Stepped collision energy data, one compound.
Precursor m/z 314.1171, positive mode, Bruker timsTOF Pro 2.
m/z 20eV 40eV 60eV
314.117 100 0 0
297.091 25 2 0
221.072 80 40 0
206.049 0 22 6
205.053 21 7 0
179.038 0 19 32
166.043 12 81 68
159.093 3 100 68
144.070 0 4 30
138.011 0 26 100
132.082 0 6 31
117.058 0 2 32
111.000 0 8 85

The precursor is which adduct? [M+H]+. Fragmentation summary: 297.091 C16H14ClN4+, 221.072 C11H12ClN3+, 206.049 C10H9ClN3+, 205.053 C11H10ClN2+, 179.038 C9H8ClN2+, 111.000 C6H4Cl+. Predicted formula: C16H16ClN5. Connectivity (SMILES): CCc1c(NCc2ncccn2)cnn1-c1ccc(Cl)cc1.
